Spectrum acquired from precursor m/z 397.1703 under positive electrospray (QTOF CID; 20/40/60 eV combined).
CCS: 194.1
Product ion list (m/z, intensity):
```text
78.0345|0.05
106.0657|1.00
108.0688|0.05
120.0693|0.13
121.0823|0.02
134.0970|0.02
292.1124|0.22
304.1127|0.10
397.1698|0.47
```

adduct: [M+H]+
neutral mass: 396.1620
precursor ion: C21H25N4O2S+
fragments: 304.1127 C15H18N3O2S+; 292.1124 C14H18N3O2S+; 120.0693 C7H8N2+; 106.0657 C7H8N+; 78.0345 C5H4N+
formula: C21H24N4O2S
rdbe: 12
groups: aniline nitrogen; sulfonamide; benzene ring; pyridine
smiles: CCN(c1ccccc1)S(=O)(=O)c1ccc(N(C)CCc2ccccn2)nc1
